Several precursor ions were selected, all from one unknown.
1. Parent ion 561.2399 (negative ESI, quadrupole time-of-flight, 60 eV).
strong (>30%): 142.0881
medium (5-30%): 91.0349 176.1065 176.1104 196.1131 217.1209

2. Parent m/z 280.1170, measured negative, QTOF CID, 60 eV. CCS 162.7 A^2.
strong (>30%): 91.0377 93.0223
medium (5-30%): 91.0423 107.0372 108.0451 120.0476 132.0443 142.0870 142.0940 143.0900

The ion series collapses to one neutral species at 281.1236 from 561.2399 as [2M-H]-; 281.1243 from 280.1170 as [M-H]-.
What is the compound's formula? C12H18F3NO3. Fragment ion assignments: from the [2M-H]- precursor, 176.1065 C11H14NO-, 142.0881 C7H12NO2-, 91.0349 C4H5F2-. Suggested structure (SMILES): CC(CC(=O)N1CCCCC1CC(=O)O)C(F)(F)F. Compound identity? 2-[1-(4,4,4-trifluoro-3-methylbutanoyl)piperidin-2-yl]acetic acid.
